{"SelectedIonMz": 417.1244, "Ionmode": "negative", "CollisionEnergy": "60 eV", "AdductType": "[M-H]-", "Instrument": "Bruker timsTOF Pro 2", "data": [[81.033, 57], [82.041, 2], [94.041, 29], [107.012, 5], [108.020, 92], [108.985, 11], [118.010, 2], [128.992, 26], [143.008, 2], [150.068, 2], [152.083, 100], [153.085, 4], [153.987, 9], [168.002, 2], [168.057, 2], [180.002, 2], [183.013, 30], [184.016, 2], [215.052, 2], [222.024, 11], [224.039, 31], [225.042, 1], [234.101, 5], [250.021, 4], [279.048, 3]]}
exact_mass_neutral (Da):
418.1320
Assignment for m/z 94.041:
C4H4N3-
m/z 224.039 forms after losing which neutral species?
C9H11N3O2
What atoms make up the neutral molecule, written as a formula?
C19H20ClFN6O2
rdbe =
12
Best-matching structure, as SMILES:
O=C(Cn1nc2n(c1=O)CCCCC2)Nc1ccnn1Cc1ccc(Cl)c(F)c1
